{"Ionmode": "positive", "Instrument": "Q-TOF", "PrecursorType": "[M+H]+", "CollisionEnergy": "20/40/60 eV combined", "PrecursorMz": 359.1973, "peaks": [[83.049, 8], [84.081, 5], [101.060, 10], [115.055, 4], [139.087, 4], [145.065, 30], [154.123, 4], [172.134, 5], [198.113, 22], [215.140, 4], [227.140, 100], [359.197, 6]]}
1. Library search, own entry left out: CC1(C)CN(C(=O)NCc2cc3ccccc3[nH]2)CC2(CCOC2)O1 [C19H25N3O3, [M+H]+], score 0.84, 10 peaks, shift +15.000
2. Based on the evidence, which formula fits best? C20H26N2O4
3. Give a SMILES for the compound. Cc1oc2ccccc2c1CNC(=O)N1CC(C)(C)OC2(CCOC2)C1
4. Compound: 7,7-dimethyl-N-[(2-methyl-1-benzofuran-3-yl)methyl]-2,6-dioxa-9-azaspiro[4.5]decane-9-carboxamide
